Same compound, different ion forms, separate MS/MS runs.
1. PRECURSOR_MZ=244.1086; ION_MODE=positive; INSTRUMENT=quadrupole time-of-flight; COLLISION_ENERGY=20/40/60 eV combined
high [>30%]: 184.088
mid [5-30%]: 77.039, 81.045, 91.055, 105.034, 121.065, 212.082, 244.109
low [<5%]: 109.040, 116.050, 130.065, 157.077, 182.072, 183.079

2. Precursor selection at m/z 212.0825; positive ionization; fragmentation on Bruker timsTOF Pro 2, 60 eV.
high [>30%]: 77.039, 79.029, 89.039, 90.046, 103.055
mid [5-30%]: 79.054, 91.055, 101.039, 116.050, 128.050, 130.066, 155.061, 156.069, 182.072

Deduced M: 243.1013 from 244.1086 as [M+H]+, 243.1014 from 212.0825 as [M+H-CH3OH]+.
Question: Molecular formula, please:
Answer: C13H13N3O2
Question: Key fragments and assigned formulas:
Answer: from the [M+H-CH3OH]+ precursor, 103.055 C8H7+; 90.046 C7H6+; 89.039 C7H5+; 79.029 C4H3N2+; 77.039 C6H5+
Question: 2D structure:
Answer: COC(C(=O)Nc1cnccn1)c1ccccc1
